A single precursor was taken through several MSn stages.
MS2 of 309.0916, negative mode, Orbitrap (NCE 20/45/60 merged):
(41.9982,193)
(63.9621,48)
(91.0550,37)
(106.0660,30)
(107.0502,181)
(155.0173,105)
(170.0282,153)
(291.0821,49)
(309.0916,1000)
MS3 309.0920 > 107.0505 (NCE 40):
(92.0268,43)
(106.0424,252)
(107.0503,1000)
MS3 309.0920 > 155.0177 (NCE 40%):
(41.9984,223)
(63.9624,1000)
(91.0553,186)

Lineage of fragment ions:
C14H17N2O4S- -(C7H10N2O2)-> C7H7O2S-
ADDUCT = [M-H]-
FORMULA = C14H18N2O4S
SMILES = Cc1ccccc1S(=O)(=O)NC(=O)C1CCN(C)C(=O)C1
